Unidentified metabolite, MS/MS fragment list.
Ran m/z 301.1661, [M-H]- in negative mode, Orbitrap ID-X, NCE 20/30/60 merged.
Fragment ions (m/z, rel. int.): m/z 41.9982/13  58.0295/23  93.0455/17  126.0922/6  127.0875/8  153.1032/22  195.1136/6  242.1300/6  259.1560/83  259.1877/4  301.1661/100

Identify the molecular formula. C16H22N4O2. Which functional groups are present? amide; pyridine; piperidine. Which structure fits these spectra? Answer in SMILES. CC(=O)N1CCC(C(=O)NC2CN(c3ccccn3)C2)CC1.
